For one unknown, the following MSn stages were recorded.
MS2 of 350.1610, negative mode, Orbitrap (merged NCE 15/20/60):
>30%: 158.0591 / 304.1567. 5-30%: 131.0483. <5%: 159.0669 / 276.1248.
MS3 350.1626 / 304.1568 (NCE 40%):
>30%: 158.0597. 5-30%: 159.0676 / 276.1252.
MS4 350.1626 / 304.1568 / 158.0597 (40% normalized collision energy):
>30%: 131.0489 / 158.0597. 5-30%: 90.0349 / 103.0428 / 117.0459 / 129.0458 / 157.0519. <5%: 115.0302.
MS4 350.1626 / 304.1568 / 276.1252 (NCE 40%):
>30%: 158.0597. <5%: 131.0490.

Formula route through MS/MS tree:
C19H20N5O2-, minus CH2O2 gives C18H18N5-, minus C10H12N gives C8H6N4-
C19H20N5O2-, minus CH2O2 gives C18H18N5-, minus C2H4 gives C16H14N5-
1. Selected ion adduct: [M+HCOO]-
2. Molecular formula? C18H19N5
3. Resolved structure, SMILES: n1cn[nH]c1-c1cccc(NCc2ccc(C3CCC3)nc2)c1
